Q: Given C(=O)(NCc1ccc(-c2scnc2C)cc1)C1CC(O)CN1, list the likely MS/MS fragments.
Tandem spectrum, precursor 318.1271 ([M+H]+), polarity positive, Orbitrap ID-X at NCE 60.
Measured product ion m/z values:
188.052,100%
86.060,47%
68.049,26%
205.079,8%
128.062,6%
58.065,6%
161.041,5%
117.069,2%
